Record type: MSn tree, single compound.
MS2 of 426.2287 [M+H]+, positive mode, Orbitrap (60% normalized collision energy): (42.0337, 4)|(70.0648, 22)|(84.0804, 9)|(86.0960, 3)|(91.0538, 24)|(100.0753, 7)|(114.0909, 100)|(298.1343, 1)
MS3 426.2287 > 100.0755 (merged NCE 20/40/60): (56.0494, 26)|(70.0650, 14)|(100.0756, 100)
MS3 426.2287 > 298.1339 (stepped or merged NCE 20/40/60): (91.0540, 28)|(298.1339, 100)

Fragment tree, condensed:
C26H28N5O+ -(C21H18N4)-> C5H10NO+
C26H28N5O+ -(C6H12N2O)-> C20H16N3+
Q: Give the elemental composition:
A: C26H27N5O
Q: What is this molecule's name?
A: 2-benzyl-3-methyl-1-{[2-(morpholin-4-yl)ethyl]amino}pyrido[1,2-a]benzimidazole-4-carbonitrile
Q: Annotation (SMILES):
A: Cc1c(Cc2ccccc2)c(NCCN2CCOCC2)n2c(nc3ccccc32)c1C#N
